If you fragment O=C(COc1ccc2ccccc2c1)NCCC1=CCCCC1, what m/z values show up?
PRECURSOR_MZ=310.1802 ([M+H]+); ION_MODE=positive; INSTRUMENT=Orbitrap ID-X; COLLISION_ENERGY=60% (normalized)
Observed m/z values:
42.034|10%
55.054|4%
67.054|100%
79.054|2%
81.069|8%
91.054|3%
109.101|23%
128.062|2%
129.070|44%
131.085|3%
144.057|4%
145.065|31%
157.065|55%
185.060|6%
